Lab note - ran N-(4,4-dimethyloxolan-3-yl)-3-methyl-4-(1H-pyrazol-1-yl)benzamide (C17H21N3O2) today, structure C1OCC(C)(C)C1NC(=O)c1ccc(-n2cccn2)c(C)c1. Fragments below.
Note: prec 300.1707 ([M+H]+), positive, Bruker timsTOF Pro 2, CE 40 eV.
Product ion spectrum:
89.0390  3 [C7H5+]
130.0658  13 [C9H8N+]
142.0535  3 [C9H6N2+]
156.0689  4 [C10H8N2+]
157.0767  19 [C10H9N2+]
159.0924  4 [C10H11N2+]
184.0877  8 [C11H10N3+]
185.0716  100 [C11H9N2O+]
CCS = 174.7
